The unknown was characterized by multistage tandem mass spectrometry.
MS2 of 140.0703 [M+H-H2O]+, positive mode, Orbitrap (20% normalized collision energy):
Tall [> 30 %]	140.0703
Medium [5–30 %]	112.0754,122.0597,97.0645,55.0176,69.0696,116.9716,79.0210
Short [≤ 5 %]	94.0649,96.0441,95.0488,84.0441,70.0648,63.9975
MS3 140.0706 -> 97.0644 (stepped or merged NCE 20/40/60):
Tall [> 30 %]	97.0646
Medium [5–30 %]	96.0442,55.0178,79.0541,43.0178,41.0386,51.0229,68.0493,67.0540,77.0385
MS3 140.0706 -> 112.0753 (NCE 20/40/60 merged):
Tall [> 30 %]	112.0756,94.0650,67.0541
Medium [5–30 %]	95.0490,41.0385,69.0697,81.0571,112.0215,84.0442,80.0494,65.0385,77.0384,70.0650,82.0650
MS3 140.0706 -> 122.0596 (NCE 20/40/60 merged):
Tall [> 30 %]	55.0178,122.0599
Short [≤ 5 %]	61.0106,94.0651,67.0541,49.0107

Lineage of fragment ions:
C7H10NO2+ -(CHNO)-> C6H9O+
C7H10NO2+ -(CO)-> C6H10NO+
C7H10NO2+ -(H2O)-> C7H8NO+
Question: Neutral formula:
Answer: C7H11NO3
Question: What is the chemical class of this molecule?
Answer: Organoheterocyclic compounds / Pyrrolidines
Question: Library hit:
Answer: 3-(5-oxopyrrolidin-2-yl)propanoic acid
Question: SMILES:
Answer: O=C(O)CCC1CCC(=O)N1
